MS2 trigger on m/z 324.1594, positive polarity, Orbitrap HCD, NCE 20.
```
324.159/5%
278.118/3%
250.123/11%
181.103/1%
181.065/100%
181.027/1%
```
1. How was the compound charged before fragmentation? [M+H]+
2. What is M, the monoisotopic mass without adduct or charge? 323.1521
3. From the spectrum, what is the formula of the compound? C20H21NO3
4. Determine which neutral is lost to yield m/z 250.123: C3H6O2
5. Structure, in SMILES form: CCOC(=O)C1CCCN1C(=O)c1ccc(-c2ccccc2)cc1
